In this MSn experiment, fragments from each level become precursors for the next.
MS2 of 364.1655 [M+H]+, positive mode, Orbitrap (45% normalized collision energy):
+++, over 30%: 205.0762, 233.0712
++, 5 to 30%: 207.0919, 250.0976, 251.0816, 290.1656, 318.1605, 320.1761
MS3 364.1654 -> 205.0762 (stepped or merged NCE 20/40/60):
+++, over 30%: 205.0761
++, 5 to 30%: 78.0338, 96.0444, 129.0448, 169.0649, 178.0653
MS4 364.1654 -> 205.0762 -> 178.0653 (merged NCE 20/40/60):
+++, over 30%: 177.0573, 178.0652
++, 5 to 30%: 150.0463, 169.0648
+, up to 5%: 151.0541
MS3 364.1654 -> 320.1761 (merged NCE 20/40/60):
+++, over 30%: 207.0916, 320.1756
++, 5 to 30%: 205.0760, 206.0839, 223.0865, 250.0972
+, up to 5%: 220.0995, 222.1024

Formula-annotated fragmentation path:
C21H22N3O3+ -(C7H13NO3)-> C14H9N2+ -(CHN)-> C13H8N+
C21H22N3O3+ -(CO2)-> C20H22N3O+
1. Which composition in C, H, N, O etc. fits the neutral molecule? C21H21N3O3
2. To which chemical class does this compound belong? Organic acids and derivatives > Carboxylic acids and derivatives > Amino acids, peptides, and analogues
3. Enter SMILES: c1ccc2nc(-c3ccccn3)cc(C(=O)NC(CC(C)C)C(=O)O)c2c1
